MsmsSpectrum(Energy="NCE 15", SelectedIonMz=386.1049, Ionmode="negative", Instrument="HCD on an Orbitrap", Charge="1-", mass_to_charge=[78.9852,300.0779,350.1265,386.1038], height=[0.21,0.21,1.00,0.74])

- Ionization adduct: [M+Cl]-
- Candidate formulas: C15H21N5O3S (-2.9 ppm), C15H27ClNO4P (-3.2 ppm), C13H26ClF3NO2P (+3.8 ppm), C15H18F5N3O (-4.3 ppm); 32 CHNOPSFCl formulas within 5 ppm
- Best-fit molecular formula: C15H21N5O3S
- What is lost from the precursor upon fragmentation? ClH (hydrogen chloride) to 350.1265
- In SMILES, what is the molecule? Cc1cc(-c2ccncc2)nn1CCNC(=O)CN(C)S(C)(=O)=O
